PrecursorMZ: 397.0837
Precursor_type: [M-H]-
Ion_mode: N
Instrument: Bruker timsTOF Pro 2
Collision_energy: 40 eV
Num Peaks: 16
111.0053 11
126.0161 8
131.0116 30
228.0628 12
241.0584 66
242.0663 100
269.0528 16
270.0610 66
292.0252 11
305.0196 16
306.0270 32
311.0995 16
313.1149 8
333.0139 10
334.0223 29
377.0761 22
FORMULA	C18H17F3N2O3S
SMILES	CCCN1C(=O)CCc2cc(NS(=O)(=O)c3c(F)cc(F)cc3F)ccc21
